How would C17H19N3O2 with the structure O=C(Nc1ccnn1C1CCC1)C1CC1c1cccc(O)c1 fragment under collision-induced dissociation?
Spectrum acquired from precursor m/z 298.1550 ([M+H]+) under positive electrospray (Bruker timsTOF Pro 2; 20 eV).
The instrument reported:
298.155	100	C17H20N3O2+
244.108	97	C13H14N3O2+
138.103	37	C7H12N3+
226.098	23	C13H12N3O+
84.056	19	C3H6N3+
161.060	17	C10H9O2+
133.065	15	C9H9O+
256.108	6	C14H14N3O2+
280.145	5	C17H18N3O+
96.056	4	C4H6N3+
164.082	4	C8H10N3O+
110.035	4	C4H4N3O+
145.065	3	C10H9O+
173.060	3
208.087	3	C13H10N3+
150.067	2	C7H8N3O+
Ion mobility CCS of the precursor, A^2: 180.2
